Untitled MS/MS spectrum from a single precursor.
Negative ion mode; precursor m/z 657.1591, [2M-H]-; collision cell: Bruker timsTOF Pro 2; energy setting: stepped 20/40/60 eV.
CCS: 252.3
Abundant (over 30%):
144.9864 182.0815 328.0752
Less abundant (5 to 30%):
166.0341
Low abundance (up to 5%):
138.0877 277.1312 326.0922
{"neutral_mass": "329.0830", "formula": "C15H17ClFNO4", "rdbe": "7", "groups": "carboxylic acid, amide, benzene ring, piperidine, aryl fluoride, aryl chloride", "smiles": "c1cc(F)cc(Cl)c1OCCC(=O)N1CCC(C(=O)O)CC1", "name": "1-[3-(2-chloro-4-fluorophenoxy)propanoyl]piperidine-4-carboxylic acid"}
